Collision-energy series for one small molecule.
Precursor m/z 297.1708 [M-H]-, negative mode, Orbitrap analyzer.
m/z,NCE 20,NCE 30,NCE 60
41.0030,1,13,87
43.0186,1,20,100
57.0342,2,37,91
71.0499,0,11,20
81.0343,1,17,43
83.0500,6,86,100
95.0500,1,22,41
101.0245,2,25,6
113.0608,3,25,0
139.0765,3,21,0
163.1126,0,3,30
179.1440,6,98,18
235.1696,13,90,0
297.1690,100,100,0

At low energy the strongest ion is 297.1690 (C16H25O5-), but at high energy 43.0186 (C2H3O-) outgrows it.
{"fragments": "235.1696 C15H23O2-, 179.1440 C12H19O-, 163.1126 C11H15O-, 139.0765 C8H11O2-, 113.0608 C6H9O2-, 101.0245 C4H5O3-, 95.0500 C6H7O-, 83.0500 C5H7O-", "formula": "C16H26O5", "smiles": "CC(O)CCCC=CC1CC(O)CC1C(O)C=CC(=O)O", "name": "4-Epi-7-epi-brefeldin A seco-acid"}
